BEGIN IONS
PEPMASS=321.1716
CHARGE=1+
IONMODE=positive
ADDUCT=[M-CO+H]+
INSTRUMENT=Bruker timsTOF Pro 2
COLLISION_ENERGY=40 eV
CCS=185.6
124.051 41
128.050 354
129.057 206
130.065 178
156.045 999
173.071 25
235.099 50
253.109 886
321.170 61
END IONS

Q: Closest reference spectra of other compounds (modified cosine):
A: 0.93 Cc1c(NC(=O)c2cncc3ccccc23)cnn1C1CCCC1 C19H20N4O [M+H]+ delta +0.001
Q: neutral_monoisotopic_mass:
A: 348.1586
Q: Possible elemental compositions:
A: C15H23F3N4S (-0.9 ppm), C20H20N4O2 (+1.8 ppm), C9H26ClFN8OS (-8.7 ppm), C18H30Cl2O2 (-8.8 ppm), C20H25FO2S (+9.5 ppm); 63 CHNOPSFCl formulas within 10 ppm
Q: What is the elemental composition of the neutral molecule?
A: C20H20N4O2
Q: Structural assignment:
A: O=C(c1cccc(-n2cncn2)c1)N1CCC(CO)(c2ccccc2)C1
Q: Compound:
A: {3-phenyl-1-[3-(1H-1,2,4-triazol-1-yl)benzoyl]pyrrolidin-3-yl}methanol
